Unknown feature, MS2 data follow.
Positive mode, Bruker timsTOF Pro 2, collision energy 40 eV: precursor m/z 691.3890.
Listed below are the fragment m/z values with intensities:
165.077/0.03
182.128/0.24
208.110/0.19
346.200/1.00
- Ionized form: [2M+H]+
- Calc. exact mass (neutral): 345.1913
- Ion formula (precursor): C32H47N14O4+
- Which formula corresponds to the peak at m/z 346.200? C16H24N7O2+
- what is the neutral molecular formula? C16H23N7O2
- What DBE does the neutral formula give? 9
- Putative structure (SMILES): CC(C)c1nc(C2CCCN2C(=O)Nc2cnc(N(C)C)nc2)no1
